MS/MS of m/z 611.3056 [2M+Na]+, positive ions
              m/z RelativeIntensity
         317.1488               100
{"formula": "C15H22N2O4", "instrument": "Bruker timsTOF Pro 2", "collision_energy": "stepped 20/40/60 eV", "ccs": "251.6"}
